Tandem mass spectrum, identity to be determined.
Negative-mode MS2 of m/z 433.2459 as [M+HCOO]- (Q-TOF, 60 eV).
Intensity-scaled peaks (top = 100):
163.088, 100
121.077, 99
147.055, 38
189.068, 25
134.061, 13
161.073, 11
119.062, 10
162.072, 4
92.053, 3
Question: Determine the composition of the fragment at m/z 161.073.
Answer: C9H9N2O-
Question: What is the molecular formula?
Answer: C21H32N4O3
Question: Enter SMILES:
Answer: CC(=O)Nc1cccc(CNC(=O)NCC2(N3CCOCC3)CCCCC2)c1
Question: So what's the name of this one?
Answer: N-(3-{[({[1-(morpholin-4-yl)cyclohexyl]methyl}carbamoyl)amino]methyl}phenyl)acetamide
